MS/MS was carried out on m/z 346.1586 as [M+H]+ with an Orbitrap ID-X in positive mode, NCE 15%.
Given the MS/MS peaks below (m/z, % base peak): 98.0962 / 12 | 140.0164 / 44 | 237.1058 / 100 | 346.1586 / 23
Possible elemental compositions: C18H23N3O2S (+0.7 ppm), C16H28NO3PS (-4.1 ppm), C13H23F4N3OS (+4.4 ppm); 29 CHNOPSFCl formulas within 5 ppm
Write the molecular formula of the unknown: C18H23N3O2S
What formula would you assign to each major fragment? 237.1058 C12H17N2OS+; 140.0164 C6H6NOS+; 98.0962 C6H12N+
Detected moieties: amide, pyridine, piperidine, thiazole
What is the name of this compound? 2-{[1-(2,4-dimethyl-1,3-thiazole-5-carbonyl)piperidin-4-yl]methoxy}-3-methylpyridine
Structure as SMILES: Cc1nc(C)c(C(=O)N2CCC(COc3ncccc3C)CC2)s1
